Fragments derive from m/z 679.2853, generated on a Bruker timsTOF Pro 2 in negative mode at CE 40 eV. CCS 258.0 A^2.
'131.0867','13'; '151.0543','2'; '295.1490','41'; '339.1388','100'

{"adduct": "[2M-H]-", "formula": "C16H24N2O4S", "fragments": "131.0867 C10H11-", "smiles": "Cc1ccc(C2CN(S(=O)(=O)N(C)C(C)C)CC2C(=O)O)cc1"}
